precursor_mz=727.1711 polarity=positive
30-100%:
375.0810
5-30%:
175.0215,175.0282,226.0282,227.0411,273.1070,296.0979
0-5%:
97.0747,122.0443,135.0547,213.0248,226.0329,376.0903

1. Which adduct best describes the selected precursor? [2M+Na]+
2. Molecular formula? C16H20N2O3S2
3. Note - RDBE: 8
4. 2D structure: s1c(C(=O)N2CCNC(C)C2)c(CS(C)(=O)=O)c2ccccc12
5. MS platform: Bruker timsTOF Pro 2
6. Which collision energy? 60 eV
7. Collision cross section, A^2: 258.4
